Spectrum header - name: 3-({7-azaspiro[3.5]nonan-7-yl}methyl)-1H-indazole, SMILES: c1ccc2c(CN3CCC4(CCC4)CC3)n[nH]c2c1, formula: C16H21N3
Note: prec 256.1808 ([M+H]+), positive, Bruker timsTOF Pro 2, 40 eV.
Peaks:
77.039(7) "C6H5+"; 104.050(10); 126.129(11) "C8H16N+"; 131.061(100) "C8H7N2+"
